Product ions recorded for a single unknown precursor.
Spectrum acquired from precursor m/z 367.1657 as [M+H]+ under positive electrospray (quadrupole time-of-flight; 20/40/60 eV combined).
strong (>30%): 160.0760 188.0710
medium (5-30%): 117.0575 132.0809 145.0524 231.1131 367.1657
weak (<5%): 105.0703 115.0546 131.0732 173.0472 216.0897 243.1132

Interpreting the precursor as [M+H]+ gives M = 367.1657 - 1.0073, i.e. 366.1584 Da.
The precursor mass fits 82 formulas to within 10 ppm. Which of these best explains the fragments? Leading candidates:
C14H22N8O2S -0.6 ppm, 100%
C21H22N2O4 +1.3 ppm, 100%
C18H23FN2O5 -1.8 ppm, 100%
Rather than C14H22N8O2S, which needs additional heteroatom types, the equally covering C21H22N2O4 is selected (+1.3 ppm, RDBE 12).
Working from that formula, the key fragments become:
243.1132 C14H15N2O2+, loss of C7H8O2
231.1131 C13H15N2O2+, loss of C8H8O2
188.0710 C11H10NO2+, loss of C10H13NO2
173.0472 C10H7NO2+, loss of C11H16NO2
160.0760 C10H10NO+, loss of C11H13NO3
145.0524 C9H7NO+, loss of C12H16NO3
132.0809 C9H10N+, loss of C12H13NO4
117.0575 C8H7N+, loss of C13H16NO4
In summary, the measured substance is COc1ccc2c(c1)OCCN(C(=O)c1ccc3c(c1)NC(=O)C3(C)C)C2, of composition C21H22N2O4.
